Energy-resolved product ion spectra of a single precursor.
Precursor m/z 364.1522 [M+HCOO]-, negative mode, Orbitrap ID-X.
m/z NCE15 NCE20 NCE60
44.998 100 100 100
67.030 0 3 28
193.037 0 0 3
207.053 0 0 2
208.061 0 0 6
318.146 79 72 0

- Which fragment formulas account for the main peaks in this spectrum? 318.146 C16H20N3O4-; 67.030 C3H3N2-
- Which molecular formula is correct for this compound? C16H21N3O4
- Resolved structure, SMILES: COc1cc(C(=O)NCCCn2ccnc2)cc(OC)c1OC
